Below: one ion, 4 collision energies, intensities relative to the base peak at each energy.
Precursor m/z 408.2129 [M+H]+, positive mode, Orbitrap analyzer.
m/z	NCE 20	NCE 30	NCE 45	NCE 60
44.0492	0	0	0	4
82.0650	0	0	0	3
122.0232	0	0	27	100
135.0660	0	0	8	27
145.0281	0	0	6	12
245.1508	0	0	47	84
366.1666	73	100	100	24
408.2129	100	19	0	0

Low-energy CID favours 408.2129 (C21H26N7O2+), whereas high-energy CID favours 122.0232 (C6H4NO2+).
Question: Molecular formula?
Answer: C21H25N7O2
Question: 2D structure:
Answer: c1cc(N2CC3CN(C(=O)c4ccc(OC(C)C)nc4)CC3C2)nn2c(C)nnc12
